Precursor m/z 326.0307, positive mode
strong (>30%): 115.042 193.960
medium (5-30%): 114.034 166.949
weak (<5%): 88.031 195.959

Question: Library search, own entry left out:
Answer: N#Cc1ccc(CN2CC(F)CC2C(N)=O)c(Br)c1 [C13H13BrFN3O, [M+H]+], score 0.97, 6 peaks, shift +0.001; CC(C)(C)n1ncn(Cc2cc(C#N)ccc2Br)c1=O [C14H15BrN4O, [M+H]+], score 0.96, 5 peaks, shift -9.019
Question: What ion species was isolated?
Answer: [M+H]+
Question: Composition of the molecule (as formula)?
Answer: C13H13BrFN3O
Question: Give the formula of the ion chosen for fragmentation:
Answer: C13H14BrFN3O+
Question: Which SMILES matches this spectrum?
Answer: N#Cc1ccc(Br)c(CN2CC(F)CC2C(N)=O)c1
Question: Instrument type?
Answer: Bruker timsTOF Pro 2
Question: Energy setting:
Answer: 60 eV
Question: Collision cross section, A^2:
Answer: 162.1
